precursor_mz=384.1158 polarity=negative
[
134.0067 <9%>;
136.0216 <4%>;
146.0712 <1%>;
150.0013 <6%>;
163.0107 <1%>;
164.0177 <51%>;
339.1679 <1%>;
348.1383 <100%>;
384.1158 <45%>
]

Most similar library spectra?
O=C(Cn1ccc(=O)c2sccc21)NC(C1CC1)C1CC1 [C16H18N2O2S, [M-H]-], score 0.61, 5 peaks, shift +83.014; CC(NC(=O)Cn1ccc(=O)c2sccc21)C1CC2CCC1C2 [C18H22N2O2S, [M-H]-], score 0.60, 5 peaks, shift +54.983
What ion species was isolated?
[M+Cl]-
What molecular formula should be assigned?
C17H23N3O3S
Which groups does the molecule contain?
amide, tertiary amine, pyridine, morpholine, thiophene
Structural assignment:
CC(C)(CNC(=O)Cn1ccc(=O)c2sccc21)N1CCOCC1
Instrument:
Bruker timsTOF Pro 2
Energy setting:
stepped 20/40/60 eV
CCS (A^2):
188.5
